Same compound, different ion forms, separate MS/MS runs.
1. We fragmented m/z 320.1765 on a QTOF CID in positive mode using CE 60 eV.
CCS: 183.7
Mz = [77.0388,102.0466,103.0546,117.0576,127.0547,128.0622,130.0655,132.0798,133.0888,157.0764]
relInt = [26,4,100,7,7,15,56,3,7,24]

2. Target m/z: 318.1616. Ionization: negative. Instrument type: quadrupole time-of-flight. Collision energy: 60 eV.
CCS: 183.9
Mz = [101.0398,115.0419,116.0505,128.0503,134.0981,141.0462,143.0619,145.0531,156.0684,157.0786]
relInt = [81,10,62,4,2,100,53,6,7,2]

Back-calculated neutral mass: 319.1692 from 320.1765 as [M+H]+, 319.1689 from 318.1616 as [M-H]-.
Best-fit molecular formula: C20H21N3O
Label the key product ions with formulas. from the [M+H]+ precursor, 157.0764 C10H9N2+; 133.0888 C9H11N+; 130.0655 C9H8N+; 103.0546 C8H7+; 77.0388 C6H5+
Structure, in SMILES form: C(=O)(Cn1cc(-c2ccccc2)cn1)Nc1c(C)cccc1CC
